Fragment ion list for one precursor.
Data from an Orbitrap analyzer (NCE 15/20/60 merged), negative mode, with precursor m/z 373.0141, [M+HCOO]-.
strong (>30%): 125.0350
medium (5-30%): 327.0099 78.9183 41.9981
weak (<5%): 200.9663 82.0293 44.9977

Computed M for [M+HCOO]-: 373.0141 - 44.9982 = 328.0159
Allowing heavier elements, C11H13BrN4O3 fits at -3.7 ppm (RDBE 7).
Peak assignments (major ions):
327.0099 C11H12BrN4O3-, loss of formic acid from the adduct (CH2O2)
200.9663 C6H6BrN2O-, loss of C6H8N2O4
125.0350 C5H5N2O2-, loss of C7H9BrN2O3
78.9183 Br-, loss of C12H14N4O5; bromide
41.9981 CNO-, loss of C11H14BrN3O4; cyanate
This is 1-{[(5-bromo-1-methyl-2-oxo-1,2-dihydropyridin-3-yl)carbamoyl]amino}cyclopropane-1-carboxamide (C11H13BrN4O3): Cn1cc(Br)cc(NC(=O)NC2(C(N)=O)CC2)c1=O
